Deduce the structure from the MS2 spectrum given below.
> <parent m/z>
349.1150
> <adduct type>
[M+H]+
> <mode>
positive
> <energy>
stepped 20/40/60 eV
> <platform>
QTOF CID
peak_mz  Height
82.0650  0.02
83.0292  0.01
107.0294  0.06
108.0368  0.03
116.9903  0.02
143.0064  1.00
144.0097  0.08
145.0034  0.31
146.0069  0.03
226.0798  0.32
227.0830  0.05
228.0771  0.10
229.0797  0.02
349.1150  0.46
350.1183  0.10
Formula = C15H22ClFN2O2S
Smiles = CCCS(=O)(=O)NC1CCN(Cc2cccc(Cl)c2F)CC1
